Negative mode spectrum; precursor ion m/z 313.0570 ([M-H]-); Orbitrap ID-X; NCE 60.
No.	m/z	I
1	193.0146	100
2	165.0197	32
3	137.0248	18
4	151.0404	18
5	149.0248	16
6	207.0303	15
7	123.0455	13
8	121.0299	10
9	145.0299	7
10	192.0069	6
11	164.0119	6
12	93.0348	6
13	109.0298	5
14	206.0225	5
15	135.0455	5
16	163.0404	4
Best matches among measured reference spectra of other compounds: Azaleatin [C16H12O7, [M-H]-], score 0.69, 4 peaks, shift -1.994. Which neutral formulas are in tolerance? C13H14O9 (+1.6 ppm), C10H6F4N8 (-2.8 ppm), C13H13F2N2O3P (+3.5 ppm), C7H15F5N4S2 (-4.9 ppm); 33 CHNOPSFCl formulas within 5 ppm. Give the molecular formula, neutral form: C13H14O9. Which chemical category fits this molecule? Benzenoids > Benzene and substituted derivatives. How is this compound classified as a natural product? Shikimates and Phenylpropanoids; Coumarins; Isocoumarins. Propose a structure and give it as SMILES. O=C1OC2C(OC(CO)C(O)C2O)c2c1cc(O)c(O)c2O. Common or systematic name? Norbergenin. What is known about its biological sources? Ardisia japonica, Mallotus philippinensis, Mallotus japonicus and 1 more.
